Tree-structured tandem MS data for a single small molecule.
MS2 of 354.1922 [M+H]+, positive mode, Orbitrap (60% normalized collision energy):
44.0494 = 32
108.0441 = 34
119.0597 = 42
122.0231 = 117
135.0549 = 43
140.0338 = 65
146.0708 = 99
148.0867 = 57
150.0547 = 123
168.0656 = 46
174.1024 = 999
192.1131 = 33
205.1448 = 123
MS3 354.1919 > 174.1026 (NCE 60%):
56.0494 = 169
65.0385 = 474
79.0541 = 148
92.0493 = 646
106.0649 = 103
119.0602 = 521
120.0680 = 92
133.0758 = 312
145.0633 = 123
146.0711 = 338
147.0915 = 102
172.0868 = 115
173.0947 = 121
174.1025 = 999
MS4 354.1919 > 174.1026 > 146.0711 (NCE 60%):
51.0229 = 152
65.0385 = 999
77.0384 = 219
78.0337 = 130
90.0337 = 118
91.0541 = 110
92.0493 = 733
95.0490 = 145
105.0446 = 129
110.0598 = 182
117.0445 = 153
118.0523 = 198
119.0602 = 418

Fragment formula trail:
C19H24N5O2+ -(C9H12N2O2)-> C10H12N3+ -(C2H4)-> C8H8N3+
FORMULA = C19H23N5O2
SMILES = CCOc1ncccc1C(=O)N(C)C1CN(c2cc3c(nn2)CCC3)C1
